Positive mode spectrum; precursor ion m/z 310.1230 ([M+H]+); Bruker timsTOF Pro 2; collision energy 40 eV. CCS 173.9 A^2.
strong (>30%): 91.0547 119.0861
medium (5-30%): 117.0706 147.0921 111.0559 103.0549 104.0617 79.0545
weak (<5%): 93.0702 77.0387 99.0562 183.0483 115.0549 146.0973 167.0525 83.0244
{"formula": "C14H19N3O3S", "name": "N-[2-(3-methyl-1,2,4-oxadiazol-5-yl)ethyl]-4-(propan-2-yl)benzene-1-sulfonamide", "smiles": "Cc1noc(CCNS(=O)(=O)c2ccc(C(C)C)cc2)n1"}
